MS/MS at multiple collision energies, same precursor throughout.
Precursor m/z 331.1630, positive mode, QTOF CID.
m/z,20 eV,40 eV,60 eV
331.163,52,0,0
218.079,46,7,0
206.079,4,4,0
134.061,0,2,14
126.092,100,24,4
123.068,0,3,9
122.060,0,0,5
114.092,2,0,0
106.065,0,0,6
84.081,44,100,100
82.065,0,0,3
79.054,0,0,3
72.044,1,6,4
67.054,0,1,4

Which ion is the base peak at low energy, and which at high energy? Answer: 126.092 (C7H12NO+) and 84.081 (C5H10N+), respectively.
{"adduct": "[M+H]+", "formula": "C16H21F3N2O2", "smiles": "CC(=O)N1CCC(Nc2ccc(C)cc2OCC(F)(F)F)CC1"}
